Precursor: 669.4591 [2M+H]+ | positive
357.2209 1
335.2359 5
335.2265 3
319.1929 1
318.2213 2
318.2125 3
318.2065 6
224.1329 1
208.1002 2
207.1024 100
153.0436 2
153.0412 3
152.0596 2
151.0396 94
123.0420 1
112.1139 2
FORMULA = C19H30N2O3
SMILES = COc1cc(C(=O)N2CCCC(C(C)N)C2)ccc1OCC(C)C
INSTRUMENT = Bruker timsTOF Pro 2
COLLISION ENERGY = 60 eV
CCS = 266.4
